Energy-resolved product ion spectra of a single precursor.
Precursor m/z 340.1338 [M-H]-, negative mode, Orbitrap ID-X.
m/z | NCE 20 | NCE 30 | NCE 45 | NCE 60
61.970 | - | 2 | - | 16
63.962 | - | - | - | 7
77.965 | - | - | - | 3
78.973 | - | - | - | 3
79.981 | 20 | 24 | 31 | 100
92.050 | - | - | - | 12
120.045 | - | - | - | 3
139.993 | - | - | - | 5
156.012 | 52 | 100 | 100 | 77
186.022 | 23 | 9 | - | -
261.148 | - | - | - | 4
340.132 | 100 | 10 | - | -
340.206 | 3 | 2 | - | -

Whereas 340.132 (C15H22N3O4S-) is the most intense fragment under gentle conditions, 79.981 (H2NO2S-) prevails under harsh ones.
{"formula": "C15H23N3O4S", "smiles": "CCN1CCCC1CNC(=O)c1cc(S(N)(=O)=O)ccc1OC", "name": "Levosulpiride"}
